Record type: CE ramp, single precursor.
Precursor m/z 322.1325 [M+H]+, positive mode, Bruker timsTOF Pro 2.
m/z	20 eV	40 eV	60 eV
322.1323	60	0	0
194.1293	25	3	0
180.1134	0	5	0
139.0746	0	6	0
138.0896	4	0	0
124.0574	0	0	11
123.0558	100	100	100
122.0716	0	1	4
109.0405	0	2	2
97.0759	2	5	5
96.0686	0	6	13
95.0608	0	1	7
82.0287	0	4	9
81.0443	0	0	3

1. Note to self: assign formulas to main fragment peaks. 194.1293 C10H16N3O+, 123.0558 C6H7N2O+, 96.0686 C5H8N2+
2. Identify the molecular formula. C16H20ClN3O2
3. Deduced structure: CCC(CNC(=O)c1cn(C)nc1C)Oc1ccccc1Cl
